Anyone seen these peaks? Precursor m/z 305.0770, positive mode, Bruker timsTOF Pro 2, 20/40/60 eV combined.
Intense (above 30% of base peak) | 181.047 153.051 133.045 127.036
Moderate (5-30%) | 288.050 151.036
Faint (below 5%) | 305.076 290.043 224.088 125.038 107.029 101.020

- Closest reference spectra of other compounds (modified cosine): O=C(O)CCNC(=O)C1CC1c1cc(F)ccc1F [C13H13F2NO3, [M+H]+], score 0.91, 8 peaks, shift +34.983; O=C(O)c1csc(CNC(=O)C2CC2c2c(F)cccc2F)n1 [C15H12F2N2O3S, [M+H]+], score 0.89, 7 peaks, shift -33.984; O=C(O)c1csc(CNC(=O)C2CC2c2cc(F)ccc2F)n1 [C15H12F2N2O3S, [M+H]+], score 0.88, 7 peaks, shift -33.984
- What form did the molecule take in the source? [M+H]+
- Formula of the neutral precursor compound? C12H14F2N2O3S
- What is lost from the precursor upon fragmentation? H3N (ammonia) to 288.050
- Give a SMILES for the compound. NS(=O)(=O)CCNC(=O)C1CC1c1cc(F)ccc1F
